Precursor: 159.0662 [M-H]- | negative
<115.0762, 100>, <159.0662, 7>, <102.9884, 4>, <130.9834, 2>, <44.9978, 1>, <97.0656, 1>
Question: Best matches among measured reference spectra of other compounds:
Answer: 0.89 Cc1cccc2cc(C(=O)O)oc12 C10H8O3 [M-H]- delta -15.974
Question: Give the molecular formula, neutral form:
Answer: C7H12O4
Question: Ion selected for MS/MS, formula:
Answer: C7H11O4-
Question: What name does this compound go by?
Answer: 3,3-DIMETHYLGLUTARIC ACID
Question: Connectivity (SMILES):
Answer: CC(C)(CC(=O)O)CC(=O)O
Question: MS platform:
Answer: Orbitrap ID-X
Question: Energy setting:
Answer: 30% (normalized)
